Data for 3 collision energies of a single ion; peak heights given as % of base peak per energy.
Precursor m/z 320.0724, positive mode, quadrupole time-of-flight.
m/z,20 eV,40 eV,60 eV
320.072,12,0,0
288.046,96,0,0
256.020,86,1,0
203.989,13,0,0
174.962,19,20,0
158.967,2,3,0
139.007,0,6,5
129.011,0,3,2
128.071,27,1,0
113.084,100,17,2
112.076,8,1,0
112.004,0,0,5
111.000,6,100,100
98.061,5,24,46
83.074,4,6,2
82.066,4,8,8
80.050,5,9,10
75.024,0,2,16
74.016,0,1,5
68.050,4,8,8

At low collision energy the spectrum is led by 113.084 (C6H11NO+); at high energy, 111.000 (C6H4Cl+) takes over.
1. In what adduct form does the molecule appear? [M+H]+
2. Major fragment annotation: 288.046 C12H15ClNO3S+, 256.020 C11H11ClNO2S+, 203.989 C7H7ClNO2S+, 174.962 C6H4ClO2S+, 128.071 C6H10NO2+, 113.084 C6H11NO+, 111.000 C6H4Cl+, 98.061 C5H8NO+
3. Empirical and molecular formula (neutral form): C13H18ClNO4S
4. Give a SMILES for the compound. COCC1CC(OC)CN1S(=O)(=O)c1cccc(Cl)c1
